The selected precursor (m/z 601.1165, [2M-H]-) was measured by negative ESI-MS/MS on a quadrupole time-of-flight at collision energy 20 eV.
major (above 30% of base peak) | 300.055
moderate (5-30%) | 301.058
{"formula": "C12H15NO6S", "precursor_ion": "C24H29N2O12S2-", "rdbe": "6"}
